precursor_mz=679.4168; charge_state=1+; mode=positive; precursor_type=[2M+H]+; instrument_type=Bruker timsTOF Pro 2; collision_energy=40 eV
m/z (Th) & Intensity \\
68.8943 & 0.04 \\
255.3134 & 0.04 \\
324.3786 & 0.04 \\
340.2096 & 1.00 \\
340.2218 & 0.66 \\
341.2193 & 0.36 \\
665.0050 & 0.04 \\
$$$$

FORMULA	C19H25N5O
